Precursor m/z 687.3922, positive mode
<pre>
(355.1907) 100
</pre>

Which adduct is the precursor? [2M+Na]+
From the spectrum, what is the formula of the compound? C18H25FN4O
MS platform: Bruker timsTOF Pro 2
Energy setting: 20/40/60 eV combined
CCS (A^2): 270.6
